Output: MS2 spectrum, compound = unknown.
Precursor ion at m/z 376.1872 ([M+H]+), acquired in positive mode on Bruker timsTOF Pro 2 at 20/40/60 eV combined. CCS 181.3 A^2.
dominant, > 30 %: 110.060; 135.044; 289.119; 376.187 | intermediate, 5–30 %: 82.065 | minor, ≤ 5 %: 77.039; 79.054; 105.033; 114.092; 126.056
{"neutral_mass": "375.1794", "precursor_ion": "C19H26N3O5+", "fragments": "289.119 C15H17N2O4+, 135.044 C8H7O2+, 110.060 C6H8NO+, 82.065 C5H8N+, 77.039 C6H5+", "neutral_losses": "C4H9NO (morpholine) to 289.119", "diagnostic_ions": "77.039 = phenyl", "formula": "C19H25N3O5", "rdbe": "9", "groups": "amide; lactam; tertiary amine; benzene ring; morpholine", "smiles": "O=C(NCc1cccc2c1OCO2)C1CC(=O)N(CCN2CCOCC2)C1", "name": "N-[(1,3-dioxaindan-4-yl)methyl]-1-[2-(morpholin-4-yl)ethyl]-5-oxopyrrolidine-3-carboxamide"}
